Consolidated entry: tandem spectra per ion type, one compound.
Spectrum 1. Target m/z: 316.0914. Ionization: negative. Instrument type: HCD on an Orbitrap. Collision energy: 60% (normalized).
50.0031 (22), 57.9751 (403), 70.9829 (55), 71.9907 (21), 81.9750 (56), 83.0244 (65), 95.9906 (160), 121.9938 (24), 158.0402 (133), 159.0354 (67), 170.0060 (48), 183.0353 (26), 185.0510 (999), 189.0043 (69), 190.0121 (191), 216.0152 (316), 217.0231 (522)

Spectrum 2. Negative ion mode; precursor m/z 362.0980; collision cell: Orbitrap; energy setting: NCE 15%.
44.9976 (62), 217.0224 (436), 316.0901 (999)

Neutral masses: 317.0987 from 316.0914 as [M-H]-; 317.0998 from 362.0980 as [M+HCOO]-.
Neutral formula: C16H16FN3OS. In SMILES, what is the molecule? CC(C)(C)NC(=O)c1csc2nc(-c3ccc(F)cc3)cn12.
